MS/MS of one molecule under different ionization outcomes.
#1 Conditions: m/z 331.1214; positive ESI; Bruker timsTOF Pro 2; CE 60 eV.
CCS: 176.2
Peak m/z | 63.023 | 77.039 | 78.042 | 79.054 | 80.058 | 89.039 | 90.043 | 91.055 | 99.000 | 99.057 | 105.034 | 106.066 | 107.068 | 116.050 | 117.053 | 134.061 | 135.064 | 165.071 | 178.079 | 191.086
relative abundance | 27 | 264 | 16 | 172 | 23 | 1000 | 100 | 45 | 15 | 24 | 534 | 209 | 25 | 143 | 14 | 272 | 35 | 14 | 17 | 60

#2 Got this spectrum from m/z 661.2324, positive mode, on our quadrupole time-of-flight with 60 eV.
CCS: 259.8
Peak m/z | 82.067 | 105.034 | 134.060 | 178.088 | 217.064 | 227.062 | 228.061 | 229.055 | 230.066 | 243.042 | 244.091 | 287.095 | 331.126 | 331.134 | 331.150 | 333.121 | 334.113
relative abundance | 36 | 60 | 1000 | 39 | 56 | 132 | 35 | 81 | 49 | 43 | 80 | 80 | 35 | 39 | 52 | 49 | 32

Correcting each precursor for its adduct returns 330.1141 from 331.1214 as [M+H]+; 330.1126 from 661.2324 as [2M+H]+.
1. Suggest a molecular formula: C18H19ClN2O2
2. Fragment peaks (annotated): from the [2M+H]+ precursor, 287.095 C16H16ClN2O+, 244.091 C15H15ClN+, 178.088 C10H12NO2+, 134.060 C8H8NO+, 105.034 C7H5O+
3. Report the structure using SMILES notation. NCc1ccc(C(=O)N2CCOC(c3ccccc3Cl)C2)cc1
4. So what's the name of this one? 1-{4-[2-(2-chlorophenyl)morpholine-4-carbonyl]phenyl}methanamine
